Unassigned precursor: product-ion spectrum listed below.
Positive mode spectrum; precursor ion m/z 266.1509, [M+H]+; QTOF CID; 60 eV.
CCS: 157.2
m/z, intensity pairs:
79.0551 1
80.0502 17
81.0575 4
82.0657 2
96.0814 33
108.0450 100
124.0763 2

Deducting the [M+H]+ adduct from the precursor gives 266.1509 - 1.0073 = 265.1436 Da.
Mass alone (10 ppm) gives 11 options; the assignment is C13H19N3O3, error +3.7 ppm, RDBE 6.
Subformula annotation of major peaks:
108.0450 C6H6NO+, loss of C7H14N2O2
96.0814 C6H10N+, loss of C7H10N2O3
81.0575 C5H7N+, loss of C8H13N2O3
80.0502 C5H6N+, loss of C8H14N2O3
Each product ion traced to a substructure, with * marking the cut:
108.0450 *C(=O)c1cc[nH]c1C
81.0575 *c1cc[nH]c1C
80.0502 *c1cc[nH]c1C
These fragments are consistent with 2-[3-hydroxy-1-(2-methyl-1H-pyrrole-3-carbonyl)piperidin-3-yl]acetamide, C13H19N3O3 (Cc1[nH]ccc1C(=O)N1CCCC(O)(CC(N)=O)C1).
